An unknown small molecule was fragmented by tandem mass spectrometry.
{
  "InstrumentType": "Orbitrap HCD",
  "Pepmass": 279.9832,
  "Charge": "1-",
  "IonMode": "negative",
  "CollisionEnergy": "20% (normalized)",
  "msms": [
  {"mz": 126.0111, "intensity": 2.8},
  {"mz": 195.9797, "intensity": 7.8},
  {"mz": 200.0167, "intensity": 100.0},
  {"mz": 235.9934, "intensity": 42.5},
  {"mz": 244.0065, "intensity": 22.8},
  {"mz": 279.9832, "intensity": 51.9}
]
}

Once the [M-H]- adduct is accounted for, M = 279.9832 + 1.0073 = 280.9905 Da.
For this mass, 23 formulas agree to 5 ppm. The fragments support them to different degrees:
C11H8NO4PS -2.5 ppm, 87%
C12H8ClNO3S -3.1 ppm, 100%
C6H7ClF3NO6 -3.3 ppm, 94%
Second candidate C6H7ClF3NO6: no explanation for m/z 195.9797. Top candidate C12H8ClNO3S: C8H3ClNO3-.
C12H8ClNO3S is favoured by the fragmentation data (-3.1 ppm; RDBE 9).
Going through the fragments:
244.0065 C12H6NO3S-, loss of hydrogen chloride (ClH)
235.9934 C11H7ClNOS-, loss of carbon dioxide (CO2)
200.0167 C11H6NOS-, loss of CHClO2
195.9797 C8H3ClNO3-, loss of C4H4S
Substructures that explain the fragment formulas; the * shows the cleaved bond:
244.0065 *c1ccc(C(=O)O)cc1NC(=O)c1cccs1
235.9934 *c1ccc(Cl)c(NC(=O)c2cccs2)c1
200.0167 *c1ccc(*)c(NC(=O)c2cccs2)c1
195.9797 *C(=O)Nc1cc(C(=O)O)ccc1Cl
Taken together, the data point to 4-chloro-3-(thiophene-2-amido)benzoic acid (C12H8ClNO3S; O=C(O)c1ccc(Cl)c(NC(=O)c2cccs2)c1).
